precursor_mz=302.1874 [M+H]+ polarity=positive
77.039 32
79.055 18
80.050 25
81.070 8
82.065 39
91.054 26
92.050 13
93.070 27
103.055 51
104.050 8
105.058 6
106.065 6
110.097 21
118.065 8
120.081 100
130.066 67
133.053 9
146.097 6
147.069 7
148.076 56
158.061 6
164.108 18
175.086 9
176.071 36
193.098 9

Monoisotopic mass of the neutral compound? 301.1790
Possible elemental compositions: C12H26F3N3S (+0.6 ppm), C17H23N3O2 (+3.6 ppm), C12H23F4N3O (+8.0 ppm); 17 CHNOPSFCl formulas within 10 ppm
Neutral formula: C17H23N3O2
How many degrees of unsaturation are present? 8
Any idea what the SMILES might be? O=C(NC1CCNC12CCC2)c1cc(=O)[nH]c2c1CCCC2
Compound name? N-{5-azaspiro[3.4]octan-8-yl}-2-oxo-1,2,5,6,7,8-hexahydroquinoline-4-carboxamide
Instrument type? Bruker timsTOF Pro 2
Which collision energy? 60 eV
Collision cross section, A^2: 178.0
